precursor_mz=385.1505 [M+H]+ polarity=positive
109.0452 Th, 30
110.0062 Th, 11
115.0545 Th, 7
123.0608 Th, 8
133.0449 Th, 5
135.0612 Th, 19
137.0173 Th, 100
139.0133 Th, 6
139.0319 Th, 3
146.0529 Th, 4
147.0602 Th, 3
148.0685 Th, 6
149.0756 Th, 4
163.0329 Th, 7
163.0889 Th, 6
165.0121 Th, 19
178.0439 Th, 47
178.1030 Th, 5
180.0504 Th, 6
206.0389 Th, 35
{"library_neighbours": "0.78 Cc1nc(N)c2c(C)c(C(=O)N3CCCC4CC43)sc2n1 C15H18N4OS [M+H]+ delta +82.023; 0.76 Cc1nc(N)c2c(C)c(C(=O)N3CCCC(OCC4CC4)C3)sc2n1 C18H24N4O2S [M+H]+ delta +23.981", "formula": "C20H21FN4OS", "smiles": "Cc1nc(N)c2c(C)c(C(=O)N3CCC(C)(c4cccc(F)c4)C3)sc2n1", "name": "6-[3-(3-fluorophenyl)-3-methylpyrrolidine-1-carbonyl]-2,5-dimethylthieno[2,3-d]pyrimidin-4-amine", "instrument": "Bruker timsTOF Pro 2", "collision_energy": "60 eV", "ccs": "195.4"}
